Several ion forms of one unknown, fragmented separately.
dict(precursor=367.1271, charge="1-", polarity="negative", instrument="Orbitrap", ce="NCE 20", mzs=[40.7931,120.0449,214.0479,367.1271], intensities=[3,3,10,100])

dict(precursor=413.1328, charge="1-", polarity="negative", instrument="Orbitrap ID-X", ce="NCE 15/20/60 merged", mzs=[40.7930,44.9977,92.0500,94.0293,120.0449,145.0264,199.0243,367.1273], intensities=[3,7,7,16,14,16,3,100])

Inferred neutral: 368.1344 from 367.1271 as [M-H]-, 368.1346 from 413.1328 as [M+HCOO]-
formula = C18H19F3N2O3
fragments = from the [M+HCOO]- precursor, 367.1273 C18H18F3N2O3-; 120.0449 C7H6NO-; 94.0293 C5H4NO-; 92.0500 C6H6N-
smiles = COCCn1cc(C(=O)NC(C)c2cccc(C(F)(F)F)c2)ccc1=O
